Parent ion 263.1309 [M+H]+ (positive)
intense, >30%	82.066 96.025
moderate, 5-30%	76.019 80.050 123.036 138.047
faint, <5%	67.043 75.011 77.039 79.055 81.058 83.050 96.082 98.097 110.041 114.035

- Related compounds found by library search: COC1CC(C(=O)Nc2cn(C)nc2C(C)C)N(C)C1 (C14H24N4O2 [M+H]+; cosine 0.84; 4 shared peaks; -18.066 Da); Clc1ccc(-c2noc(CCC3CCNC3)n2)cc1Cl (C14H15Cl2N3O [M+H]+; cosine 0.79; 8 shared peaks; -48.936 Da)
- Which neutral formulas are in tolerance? C10H16F2N4O2 (-1.9 ppm), C13H15FN4O (+2.4 ppm), C12H20ClFN2O (-4.6 ppm); 15 CHNOPSFCl formulas within 10 ppm
- Which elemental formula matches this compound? C13H15FN4O
- Library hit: 5-fluoro-2-{5-[(piperidin-4-yl)methyl]-1,2,4-oxadiazol-3-yl}pyridine
- Annotation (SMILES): Fc1ccc(-c2noc(CC3CCNCC3)n2)nc1
- Which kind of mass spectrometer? Bruker timsTOF Pro 2
- Collision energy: 60 eV
- CCS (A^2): 157.6
